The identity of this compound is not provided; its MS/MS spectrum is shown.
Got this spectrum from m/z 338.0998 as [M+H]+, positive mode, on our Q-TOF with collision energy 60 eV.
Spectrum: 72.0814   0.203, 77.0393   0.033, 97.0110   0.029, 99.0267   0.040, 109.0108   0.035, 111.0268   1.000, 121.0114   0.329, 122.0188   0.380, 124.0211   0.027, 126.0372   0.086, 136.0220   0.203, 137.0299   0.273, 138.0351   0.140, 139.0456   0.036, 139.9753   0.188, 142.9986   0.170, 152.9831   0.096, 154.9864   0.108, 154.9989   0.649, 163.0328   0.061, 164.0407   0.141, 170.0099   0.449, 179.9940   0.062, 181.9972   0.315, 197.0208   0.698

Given [M+H]+, one obtains M = 338.0998 - 1.0073 = 337.0925 Da.
We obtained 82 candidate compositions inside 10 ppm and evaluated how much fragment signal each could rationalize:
C12H20FN3O3S2 -1.4 ppm, 88%
C15H19N3O2S2 +1.9 ppm, 87%
C13H24NO3PS2 -3.0 ppm, 74%
Result: C15H19N3O2S2 (+1.9 ppm, RDBE 8). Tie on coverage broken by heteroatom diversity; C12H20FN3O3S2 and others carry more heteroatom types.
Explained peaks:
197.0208 C8H9N2S2+, loss of C7H11NO2
181.9972 C7H6N2S2+, loss of C8H14NO2
179.9940 C8H6NS2+, loss of C7H14N2O2
164.0407 C8H8N2S+, loss of C7H12NO2S
163.0328 C8H7N2S+, loss of C7H13NO2S
99.0267 C5H7S+, loss of C10H13N3O2S
72.0814 C4H10N+, loss of C11H10N2O2S2; valine immonium
Parts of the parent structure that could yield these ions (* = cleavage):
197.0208 *Nc1nc(-c2ccc(C)s2)cs1
181.9972 *Nc1nc(-c2ccc(*)s2)cs1
179.9940 *c1nc(-c2ccc(C)s2)cs1
99.0267 *c1ccc(C)s1
Formula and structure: C15H19N3O2S2; CC(=O)NC(C(=O)Nc1nc(-c2ccc(C)s2)cs1)C(C)C
